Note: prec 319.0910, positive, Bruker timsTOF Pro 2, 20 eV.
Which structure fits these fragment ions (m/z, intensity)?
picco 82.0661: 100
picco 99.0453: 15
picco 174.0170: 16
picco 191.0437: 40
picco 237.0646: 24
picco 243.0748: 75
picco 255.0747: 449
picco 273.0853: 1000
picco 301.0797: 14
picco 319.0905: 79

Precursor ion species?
[M+H]+
MONOISOTOPIC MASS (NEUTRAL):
318.0827
Formula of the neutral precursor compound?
C13H13F3N2O4
What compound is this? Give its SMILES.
O=C(NC1(C(=O)O)CCOCC1)c1ccc(C(F)(F)F)cn1
